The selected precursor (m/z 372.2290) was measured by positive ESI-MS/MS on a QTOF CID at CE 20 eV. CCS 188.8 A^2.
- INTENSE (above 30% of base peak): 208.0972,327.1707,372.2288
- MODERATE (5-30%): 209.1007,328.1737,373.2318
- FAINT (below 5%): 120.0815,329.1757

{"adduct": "[M+H]+", "formula": "C21H29N3O3", "fragments": "327.1707 C19H23N2O3+; 208.0972 C11H14NO3+", "rdbe": "9", "smiles": "C(CNC(=O)CCN1C(=O)C2CCCCC2C1=O)(c1ccccc1)N(C)C"}
